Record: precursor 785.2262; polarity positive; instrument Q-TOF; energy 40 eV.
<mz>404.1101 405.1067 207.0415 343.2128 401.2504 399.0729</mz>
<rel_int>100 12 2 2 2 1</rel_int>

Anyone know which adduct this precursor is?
[2M+Na]+
Composition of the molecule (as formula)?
C19H18F3NO4
Structure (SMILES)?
COc1ccc(CC(=O)N(CCC(=O)O)Cc2ccc(F)c(F)c2)cc1F
